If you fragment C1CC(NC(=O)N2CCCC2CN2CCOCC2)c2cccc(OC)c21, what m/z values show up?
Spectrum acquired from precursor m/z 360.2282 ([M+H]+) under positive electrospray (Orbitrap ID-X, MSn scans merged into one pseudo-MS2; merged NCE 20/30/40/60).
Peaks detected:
dominant (over 30%): 84.0807 [C5H10N+]; 127.0865 [C6H11N2O+]; 171.1494 [C9H19N2O+]
intermediate (5 to 30%): 55.0543 [C4H7+]; 56.0495 [C3H6N+]; 91.0541 [C7H7+]; 147.0803 [C10H11O+]; 214.1552 [C10H20N3O2+]; 360.2280 [C20H30N3O3+]
minor (up to 5%): 42.0339 [C2H4N+]; 65.0385 [C5H5+]; 67.0542 [C5H7+]; 78.0463 [C6H6+]; 107.0490 [C7H7O+]; 115.0541 [C9H7+]; 131.0491 [C9H7O+]; 132.0568 [C9H8O+]; 197.1285 [C10H17N2O2+]
